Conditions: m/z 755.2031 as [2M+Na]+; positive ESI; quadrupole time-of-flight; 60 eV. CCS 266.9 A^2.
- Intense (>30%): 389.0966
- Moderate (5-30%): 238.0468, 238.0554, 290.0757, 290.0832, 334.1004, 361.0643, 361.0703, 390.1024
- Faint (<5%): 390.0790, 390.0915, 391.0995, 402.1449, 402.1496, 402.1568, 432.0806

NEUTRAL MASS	366.1072
FORMULA	C17H22N2O3S2
FRAGMENTS	389.0966 C17H22N2NaO3S2+
SMILES	COc1cc(C)c(S(=O)(=O)NC2(c3nc(C)cs3)CCC2)cc1C
